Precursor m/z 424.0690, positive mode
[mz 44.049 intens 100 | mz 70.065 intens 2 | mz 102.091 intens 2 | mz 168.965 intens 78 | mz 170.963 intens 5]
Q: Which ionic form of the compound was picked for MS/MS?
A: [M+H]+
Q: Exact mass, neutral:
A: 423.0616
Q: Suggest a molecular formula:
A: C18H22BrN3O2S
Q: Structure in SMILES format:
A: COCCCN1CCc2[nH]c(SCc3cccc(Br)c3)nc(=O)c2C1
Q: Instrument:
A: Orbitrap ID-X
Q: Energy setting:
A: NCE 60%
